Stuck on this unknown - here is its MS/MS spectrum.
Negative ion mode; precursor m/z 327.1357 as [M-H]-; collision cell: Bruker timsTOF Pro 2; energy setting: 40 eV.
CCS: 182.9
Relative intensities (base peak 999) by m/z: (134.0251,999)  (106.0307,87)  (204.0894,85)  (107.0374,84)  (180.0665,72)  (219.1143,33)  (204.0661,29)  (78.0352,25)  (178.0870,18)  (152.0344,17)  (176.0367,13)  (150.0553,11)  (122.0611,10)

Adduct [M-H]- -> M = 327.1357 + 1.0073 = 328.1430 Da
Candidates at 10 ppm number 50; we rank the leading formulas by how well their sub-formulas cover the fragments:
C11H20N8O2S -0.1 ppm, 100%
C15H21FN2O5 -1.4 ppm, 100%
C18H20N2O4 +2.0 ppm, 100%
C13H21ClN6O2 +4.6 ppm, 100%
C12H21N6O3P +5.2 ppm, 100%
Result: C18H20N2O4 (+2.0 ppm, RDBE 10). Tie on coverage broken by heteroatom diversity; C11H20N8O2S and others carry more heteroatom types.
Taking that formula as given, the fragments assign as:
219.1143 C12H15N2O2-, loss of C6H4O2
204.0894 C11H12N2O2-, loss of C7H7O2
180.0665 C9H10NO3-, loss of C9H9NO
134.0251 C7H4NO2-, loss of C11H15NO2
107.0374 C6H5NO-, loss of C12H14NO3
106.0307 C6H4NO-, loss of C12H15NO3
Here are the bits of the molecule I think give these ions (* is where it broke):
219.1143 *N1CCCC1C(=O)Nc1ccc(OC)cc1
204.0894 *Oc1ccc(NC(=O)C2CCCN2*)cc1
134.0251 *Oc1ccc(NC(*)=O)cc1
107.0374 *Nc1ccc(O*)cc1
Structure: COc1ccc(NC(=O)C2CCCN2C(=O)c2ccoc2C)cc1 (C18H20N2O4).
Be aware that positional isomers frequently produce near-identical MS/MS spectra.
